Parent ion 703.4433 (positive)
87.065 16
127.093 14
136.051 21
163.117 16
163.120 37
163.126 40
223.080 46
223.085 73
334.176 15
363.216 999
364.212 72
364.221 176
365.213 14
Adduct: [2M+Na]+
Formula: C20H28N4O
Smiles: Cc1ccc2c(CCNC(=O)N3CCC(N4CCCC4)C3)c[nH]c2c1
Instrument: Bruker timsTOF Pro 2
Collision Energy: 60 eV
Ccs: 256.3
